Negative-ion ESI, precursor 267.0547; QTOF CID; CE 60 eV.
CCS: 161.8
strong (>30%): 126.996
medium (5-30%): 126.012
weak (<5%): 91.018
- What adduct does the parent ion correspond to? [M-H]-
- Formula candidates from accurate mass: C12H13ClN2O3 (+1.9 ppm), C6H14ClN6O2P (+5.7 ppm), C18H8N2O (-6.3 ppm), C6H13F4N2O3P (+7.4 ppm); 31 CHNOPSFCl formulas within 10 ppm
- Identify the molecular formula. C12H13ClN2O3
- Fragmentation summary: 126.996 C6H4ClO-
- Deduced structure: O=C1CC(NC(=O)COc2ccc(Cl)cc2)CN1
- Which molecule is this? 2-(4-chlorophenoxy)-N-(5-oxopyrrolidin-3-yl)acetamide
